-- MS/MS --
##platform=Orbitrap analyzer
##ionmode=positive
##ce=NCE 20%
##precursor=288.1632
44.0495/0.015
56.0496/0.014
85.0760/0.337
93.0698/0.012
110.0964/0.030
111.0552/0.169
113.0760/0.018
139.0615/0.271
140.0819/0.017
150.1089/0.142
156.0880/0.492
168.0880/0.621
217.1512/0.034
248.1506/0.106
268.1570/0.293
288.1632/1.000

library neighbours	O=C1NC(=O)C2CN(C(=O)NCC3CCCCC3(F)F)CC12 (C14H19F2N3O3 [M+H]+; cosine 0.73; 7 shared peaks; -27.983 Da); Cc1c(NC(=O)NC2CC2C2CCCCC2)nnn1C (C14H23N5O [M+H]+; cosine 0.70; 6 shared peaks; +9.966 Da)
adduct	[M+H]+
formula	C12H19F2N5O
smiles	Cc1c(NC(=O)NCC2CCCCC2(F)F)nnn1C
name	1-[(2,2-difluorocyclohexyl)methyl]-3-(1,5-dimethyl-1H-1,2,3-triazol-4-yl)urea
